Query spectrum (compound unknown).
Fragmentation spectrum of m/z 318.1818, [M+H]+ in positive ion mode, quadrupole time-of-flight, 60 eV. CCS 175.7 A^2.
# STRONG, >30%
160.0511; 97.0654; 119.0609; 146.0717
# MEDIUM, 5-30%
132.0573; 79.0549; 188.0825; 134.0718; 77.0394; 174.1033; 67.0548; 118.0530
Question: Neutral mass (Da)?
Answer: 317.1739
Question: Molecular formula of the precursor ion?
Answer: C17H24N3O3+
Question: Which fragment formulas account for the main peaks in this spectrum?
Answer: 188.0825 C10H10N3O+, 160.0511 C8H6N3O+, 146.0717 C8H8N3+, 134.0718 C7H8N3+, 132.0573 C7H6N3+, 119.0609 C7H7N2+, 97.0654 C6H9O+, 79.0549 C6H7+
Question: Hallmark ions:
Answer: 77.0394 = phenyl
Question: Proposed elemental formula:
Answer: C17H23N3O3
Question: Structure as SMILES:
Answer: O(C)CC1(C(=O)Nc2nc3ccccc3n2CC)CCOCC1
